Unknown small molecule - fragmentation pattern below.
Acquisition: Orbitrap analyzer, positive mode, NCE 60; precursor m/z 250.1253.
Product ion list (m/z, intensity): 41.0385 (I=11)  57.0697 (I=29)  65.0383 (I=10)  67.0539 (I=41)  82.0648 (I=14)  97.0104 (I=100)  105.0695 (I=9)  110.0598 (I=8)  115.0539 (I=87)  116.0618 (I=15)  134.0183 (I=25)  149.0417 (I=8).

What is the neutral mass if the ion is [M+H]+? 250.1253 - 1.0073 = 249.1180 Da.
We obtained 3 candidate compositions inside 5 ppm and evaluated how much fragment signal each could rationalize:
C11H17F2NO3 +1.5 ppm, 31%
C14H19NOS -2.9 ppm, 100%
C7H16FN7S +3.3 ppm, 98%
Alternative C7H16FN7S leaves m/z 110.0598 unexplained; C14H19NOS annotates it as C6H8NO+.
C14H19NOS is favoured by the fragmentation data (-2.9 ppm; RDBE 6).
Annotated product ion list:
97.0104 C5H5S+, loss of C9H15NO
82.0648 C5H8N+, loss of C9H12OS
67.0539 C5H7+, loss of C9H13NOS
57.0697 C4H9+, loss of C10H11NOS; butyl cation
41.0385 C3H5+, loss of C11H15NOS
Product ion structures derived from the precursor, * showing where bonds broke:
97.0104 *Cc1cccs1
67.0539 *C=CC=CC*
57.0697 *CC(C)C
Final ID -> CC(C)CNC(=O)C=CC=CCc1cccs1 | C14H19NOS
What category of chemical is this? Lipids and lipid-like molecules > Fatty Acyls > Fatty amides
Family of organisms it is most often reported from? Asteraceae
